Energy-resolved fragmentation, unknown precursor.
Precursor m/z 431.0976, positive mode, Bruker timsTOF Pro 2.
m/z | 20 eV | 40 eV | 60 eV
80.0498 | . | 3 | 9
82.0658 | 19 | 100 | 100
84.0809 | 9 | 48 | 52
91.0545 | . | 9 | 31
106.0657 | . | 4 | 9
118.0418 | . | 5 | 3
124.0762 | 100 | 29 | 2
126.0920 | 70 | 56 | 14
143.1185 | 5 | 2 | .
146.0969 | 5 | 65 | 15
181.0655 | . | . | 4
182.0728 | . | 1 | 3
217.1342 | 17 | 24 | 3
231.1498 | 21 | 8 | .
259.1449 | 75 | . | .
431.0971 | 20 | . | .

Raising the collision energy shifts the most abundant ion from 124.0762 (C7H10NO+) to 82.0658 (C5H8N+).
adduct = [M+H]+
fragments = 259.1449 C15H19N2O2+; 231.1498 C14H19N2O+; 217.1342 C13H17N2O+; 146.0969 C10H12N+; 126.0920 C7H12NO+; 124.0762 C7H10NO+; 91.0545 C7H7+; 84.0809 C5H10N+
formula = C21H23BrN2O3
smiles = CC(=O)N1CCC(NC(=O)C(Oc2ccccc2Br)c2ccccc2)CC1
